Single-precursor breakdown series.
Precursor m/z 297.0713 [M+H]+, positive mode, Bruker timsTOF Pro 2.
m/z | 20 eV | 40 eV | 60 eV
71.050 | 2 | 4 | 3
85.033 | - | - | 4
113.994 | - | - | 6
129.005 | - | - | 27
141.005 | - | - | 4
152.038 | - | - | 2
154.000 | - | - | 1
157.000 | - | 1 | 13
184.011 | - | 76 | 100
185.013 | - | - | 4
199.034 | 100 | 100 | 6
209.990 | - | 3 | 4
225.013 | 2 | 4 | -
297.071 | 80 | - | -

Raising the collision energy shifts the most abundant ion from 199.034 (C8H8FN2OS+) to 184.011 (C7H5FN2OS+).
Fragments: 199.034 C8H8FN2OS+, 184.011 C7H5FN2OS+
Formula: C13H13FN2O3S
Smiles: COc1cc(F)cc2sc(NC(=O)C3CCCO3)nc12
